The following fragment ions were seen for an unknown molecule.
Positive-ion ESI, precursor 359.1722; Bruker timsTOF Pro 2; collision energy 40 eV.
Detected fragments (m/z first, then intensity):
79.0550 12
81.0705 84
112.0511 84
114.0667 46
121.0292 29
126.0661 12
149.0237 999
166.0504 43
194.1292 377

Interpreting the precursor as [M+H]+ gives M = 359.1722 - 1.0073, i.e. 358.1649 Da.
Entry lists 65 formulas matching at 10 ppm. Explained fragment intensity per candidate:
C11H22N10O2S +0.4 ppm, 100%
C15H23FN4O5 -0.9 ppm, 100%
C18H22N4O4 +2.3 ppm, 100%
Result: C18H22N4O4 (+2.3 ppm, RDBE 10). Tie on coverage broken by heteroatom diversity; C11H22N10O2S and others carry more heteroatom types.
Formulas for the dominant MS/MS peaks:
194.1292 C10H16N3O+, loss of C8H7NO3
166.0504 C8H8NO3+, loss of C10H15N3O
149.0237 C8H5O3+, loss of C10H18N4O
114.0667 C4H8N3O+, loss of C14H15NO3
112.0511 C4H6N3O+, loss of C14H17NO3
81.0705 C6H9+, loss of C12H14N4O4
Each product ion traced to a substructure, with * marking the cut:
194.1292 *C1CCCCC1Cc1n[nH]c(=O)n1C
166.0504 *NC(=O)c1cccc2c1OCO2
149.0237 *C(=O)c1cccc2c1OCO2
114.0667 *Cc1n[nH]c(=O)n1C
Identified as Cn1c(CC2CCCCC2NC(=O)c2cccc3c2OCO3)n[nH]c1=O (molecular formula C18H22N4O4).
